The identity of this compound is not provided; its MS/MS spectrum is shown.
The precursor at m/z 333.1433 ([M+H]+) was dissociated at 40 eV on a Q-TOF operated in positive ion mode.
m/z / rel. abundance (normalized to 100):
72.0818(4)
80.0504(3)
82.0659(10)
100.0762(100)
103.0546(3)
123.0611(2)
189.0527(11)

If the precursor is [M+H]+, then M = 333.1433 - 1.0073 = 332.1360 Da.
Mass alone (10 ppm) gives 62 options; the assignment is C15H19F3N2O3, error +3.8 ppm, RDBE 6.
Here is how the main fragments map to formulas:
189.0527 C9H8F3O+, loss of C6H12N2O2
103.0546 C8H7+, loss of C7H13F3N2O3
100.0762 C5H10NO+, loss of C10H10F3NO2
82.0659 C5H8N+, loss of C10H12F3NO3
72.0818 C4H10N+, loss of C11H10F3NO3
The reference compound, CC1OCCNC1C(=O)NCCc1ccccc1OC(F)(F)F, has the formula C15H19F3N2O3.
